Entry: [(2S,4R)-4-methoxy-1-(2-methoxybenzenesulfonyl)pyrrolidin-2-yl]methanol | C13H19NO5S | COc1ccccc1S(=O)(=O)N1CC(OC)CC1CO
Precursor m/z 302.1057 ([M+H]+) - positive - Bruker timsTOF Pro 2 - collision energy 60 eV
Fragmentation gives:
INTENSE: 77.0391 [C6H5+]
MODERATE: 68.0502 [C4H6N+]	97.0113 [C5H5S+]	79.0548 [C6H7+]	92.0263 [C6H4O+]	82.0657 [C5H8N+]
FAINT: 80.0500 [C5H6N+]	95.0495 [C6H7O+]
CCS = 159.1
